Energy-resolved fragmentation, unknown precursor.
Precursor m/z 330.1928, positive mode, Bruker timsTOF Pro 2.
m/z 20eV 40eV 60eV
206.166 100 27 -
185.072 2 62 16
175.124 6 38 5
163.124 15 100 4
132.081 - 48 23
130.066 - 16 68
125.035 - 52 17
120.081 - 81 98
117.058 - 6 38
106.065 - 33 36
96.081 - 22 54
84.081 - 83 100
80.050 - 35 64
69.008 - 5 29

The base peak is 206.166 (C12H20N3+) when the collision energy is low and 84.081 (C5H10N+) when it is high.
Selected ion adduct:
[M+H]+
Empirical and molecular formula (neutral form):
C17H23N5O2
Tentative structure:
Cc1conc1NC(=O)N(C)CC1CCN(C)C1c1cccnc1
